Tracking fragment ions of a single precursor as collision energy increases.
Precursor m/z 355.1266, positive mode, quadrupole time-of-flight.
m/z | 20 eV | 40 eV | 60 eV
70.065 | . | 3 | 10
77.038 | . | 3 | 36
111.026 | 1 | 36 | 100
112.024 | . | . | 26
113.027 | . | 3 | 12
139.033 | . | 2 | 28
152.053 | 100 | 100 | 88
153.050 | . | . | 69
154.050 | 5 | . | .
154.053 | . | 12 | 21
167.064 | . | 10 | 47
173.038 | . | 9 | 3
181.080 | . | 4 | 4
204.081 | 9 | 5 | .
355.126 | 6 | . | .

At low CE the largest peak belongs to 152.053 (C8H10NS+); by high CE, 111.026 (C6H7S+) is largest.
{"adduct": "[M+H]+", "fragments": "167.064 C8H11N2S+; 152.053 C8H10NS+; 139.033 C6H7N2S+; 111.026 C6H7S+", "formula": "C15H22N4O2S2", "smiles": "Cc1nc2c(s1)C(N(C)S(=O)(=O)c1c[nH]c(C(C)C)n1)CCC2", "name": "N-methyl-N-(2-methyl-4,5,6,7-tetrahydro-1,3-benzothiazol-7-yl)-2-(propan-2-yl)-1H-imidazole-4-sulfonamide"}
